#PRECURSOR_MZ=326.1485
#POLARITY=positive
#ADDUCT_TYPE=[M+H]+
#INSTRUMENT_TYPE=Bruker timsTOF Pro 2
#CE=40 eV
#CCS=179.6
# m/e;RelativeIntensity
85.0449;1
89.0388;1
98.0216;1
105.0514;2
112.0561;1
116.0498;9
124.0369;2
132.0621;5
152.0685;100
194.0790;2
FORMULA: C16H18F3N3O
SMILES: CC(=O)N1CC(NCc2ccc(C#N)cc2)CCC1C(F)(F)F
